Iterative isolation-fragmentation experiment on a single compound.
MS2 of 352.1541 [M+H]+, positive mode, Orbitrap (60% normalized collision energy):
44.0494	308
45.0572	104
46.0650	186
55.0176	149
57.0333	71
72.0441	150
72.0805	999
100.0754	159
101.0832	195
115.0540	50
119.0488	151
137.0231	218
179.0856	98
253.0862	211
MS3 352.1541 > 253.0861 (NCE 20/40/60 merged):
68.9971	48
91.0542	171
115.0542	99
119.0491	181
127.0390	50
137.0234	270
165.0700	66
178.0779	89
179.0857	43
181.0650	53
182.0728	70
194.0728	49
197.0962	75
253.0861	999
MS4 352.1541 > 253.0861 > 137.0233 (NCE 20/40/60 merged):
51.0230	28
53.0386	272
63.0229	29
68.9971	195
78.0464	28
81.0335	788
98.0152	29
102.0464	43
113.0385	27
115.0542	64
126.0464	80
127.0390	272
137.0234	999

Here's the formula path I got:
C21H22NO4+ -(C5H9NO)-> C16H13O3+
{"formula": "C21H21NO4", "smiles": "Cc1ccccc1-c1cc(=O)oc2cc(OC(C)C(=O)N(C)C)ccc12", "name": "IMT1"}
